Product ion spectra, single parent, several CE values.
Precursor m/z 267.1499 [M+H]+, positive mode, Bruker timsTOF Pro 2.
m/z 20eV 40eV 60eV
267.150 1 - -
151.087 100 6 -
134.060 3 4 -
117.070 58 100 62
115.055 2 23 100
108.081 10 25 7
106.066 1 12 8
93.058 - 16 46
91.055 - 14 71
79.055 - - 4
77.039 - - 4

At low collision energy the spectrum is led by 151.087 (C8H11N2O+); at high energy, 115.055 (C9H7+) takes over.
FRAGMENTS	151.087 C8H11N2O+; 117.070 C9H9+; 115.055 C9H7+; 108.081 C7H10N+; 106.066 C7H8N+; 93.058 C6H7N+; 91.055 C7H7+
FORMULA	C17H18N2O
SMILES	O=C(Nc1ccc(C)cc1)NC1CCc2ccccc21
